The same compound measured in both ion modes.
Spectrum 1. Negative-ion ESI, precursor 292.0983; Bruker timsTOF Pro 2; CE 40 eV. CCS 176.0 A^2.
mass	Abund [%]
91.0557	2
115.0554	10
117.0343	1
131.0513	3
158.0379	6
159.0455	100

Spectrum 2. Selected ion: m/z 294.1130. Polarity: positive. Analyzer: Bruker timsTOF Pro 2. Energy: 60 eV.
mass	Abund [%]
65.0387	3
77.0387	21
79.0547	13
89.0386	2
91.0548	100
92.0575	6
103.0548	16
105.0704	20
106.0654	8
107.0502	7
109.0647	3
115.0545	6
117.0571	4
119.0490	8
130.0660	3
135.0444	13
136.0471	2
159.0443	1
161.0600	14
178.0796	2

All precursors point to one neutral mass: 293.1056 from 292.0983 as [M-H]-; 293.1057 from 294.1130 as [M+H]+.
Which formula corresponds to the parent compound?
C18H15NO3
Fragment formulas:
from the [M+H]+ precursor, 161.0600 C10H9O2+, 103.0548 C8H7+, 91.0548 C7H7+, 79.0547 C6H7+, 77.0387 C6H5+
Resolved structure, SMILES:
Cc1ccc(NC(=O)c2cc(=O)c3ccc(C)cc3o2)cc1
